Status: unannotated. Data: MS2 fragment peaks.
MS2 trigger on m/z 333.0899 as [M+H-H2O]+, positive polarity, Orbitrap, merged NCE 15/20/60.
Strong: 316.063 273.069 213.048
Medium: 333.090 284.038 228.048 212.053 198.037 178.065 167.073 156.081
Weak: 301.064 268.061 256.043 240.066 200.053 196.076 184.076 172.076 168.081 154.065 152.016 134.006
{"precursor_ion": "C16H17N2O4S+", "fragments": "273.069 C14H13N2O2S+; 152.016 C7H6NOS+", "formula": "C16H18N2O5S", "rdbe": "9", "groups": "ester; amide; methoxy; benzene ring; thiazole", "smiles": "CCOC(=O)Cc1csc(NC(=O)COc2ccc(OC)cc2)n1"}
